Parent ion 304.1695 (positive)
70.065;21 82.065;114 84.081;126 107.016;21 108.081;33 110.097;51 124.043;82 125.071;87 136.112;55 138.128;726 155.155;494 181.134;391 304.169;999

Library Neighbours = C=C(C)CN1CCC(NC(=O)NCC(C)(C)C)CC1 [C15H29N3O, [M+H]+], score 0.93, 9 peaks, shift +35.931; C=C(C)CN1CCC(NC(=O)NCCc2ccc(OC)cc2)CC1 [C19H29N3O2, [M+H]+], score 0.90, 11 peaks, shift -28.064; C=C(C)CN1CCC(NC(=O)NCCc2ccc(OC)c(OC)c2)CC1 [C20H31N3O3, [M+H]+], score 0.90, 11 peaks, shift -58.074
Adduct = [M+H]+
Candidate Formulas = C11H19F2N7O (+1.0 ppm), C13H25N3O3S (+1.9 ppm), C16H21F4N (+4.0 ppm), C18H22FNO2 (-4.1 ppm), C14H18FN7 (+4.8 ppm); 19 CHNOPSFCl formulas within 10 ppm
Formula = C13H25N3O3S
Rdbe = 3
Smiles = C1CN(CC(=C)C)CCC1NC(=O)NCCS(C)(=O)=O
Instrument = Bruker timsTOF Pro 2
Collision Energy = 20/40/60 eV combined
Ccs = 164.6
